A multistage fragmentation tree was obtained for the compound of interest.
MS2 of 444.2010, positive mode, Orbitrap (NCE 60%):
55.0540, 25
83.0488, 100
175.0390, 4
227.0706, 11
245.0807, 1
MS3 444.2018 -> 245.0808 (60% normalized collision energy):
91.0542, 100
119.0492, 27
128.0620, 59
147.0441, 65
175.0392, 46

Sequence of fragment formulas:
C24H30NO7+ -(C10H17NO3)-> C14H13O4+
Name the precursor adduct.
[M+NH4]+
Suggest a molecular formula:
C24H26O7
SMILES:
CC(C)=CC(=O)OC1c2c(ccc3ccc(=O)oc23)OC(C)(C)C1OC(=O)C=C(C)C
Name:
[8,8-dimethyl-9-(3-methylbut-2-enoyloxy)-2-oxo-9,10-dihydropyrano[2,3-f]chromen-10-yl] 3-methylbut-2-enoate
